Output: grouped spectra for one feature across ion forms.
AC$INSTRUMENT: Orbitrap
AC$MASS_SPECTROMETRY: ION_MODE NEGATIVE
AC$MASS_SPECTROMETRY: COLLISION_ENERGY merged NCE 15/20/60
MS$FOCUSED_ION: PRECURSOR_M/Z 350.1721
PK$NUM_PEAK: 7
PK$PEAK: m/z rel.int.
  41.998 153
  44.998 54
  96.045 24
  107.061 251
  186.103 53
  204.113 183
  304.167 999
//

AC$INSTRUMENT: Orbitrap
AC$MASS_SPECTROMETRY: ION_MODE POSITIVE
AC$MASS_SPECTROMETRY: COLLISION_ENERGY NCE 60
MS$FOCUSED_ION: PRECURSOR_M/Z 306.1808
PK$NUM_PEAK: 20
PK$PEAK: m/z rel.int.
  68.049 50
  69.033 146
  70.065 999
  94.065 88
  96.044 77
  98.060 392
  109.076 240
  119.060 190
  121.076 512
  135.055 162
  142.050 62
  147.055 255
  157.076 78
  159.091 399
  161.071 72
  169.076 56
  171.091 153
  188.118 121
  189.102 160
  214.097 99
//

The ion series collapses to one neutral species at 305.1739 from 350.1721 as [M+HCOO]-, 305.1735 from 306.1808 as [M+H]+.
Formula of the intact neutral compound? C16H23N3O3
Q: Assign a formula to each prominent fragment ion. from the [M+H]+ precursor, 159.091 C10H11N2+; 147.055 C8H7N2O+; 121.076 C7H9N2+; 98.060 C5H8NO+; 70.065 C4H8N+
Compound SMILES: CC(C)(C)OC(=O)N1CCC(C(=O)Nc2ccccc2N)C1
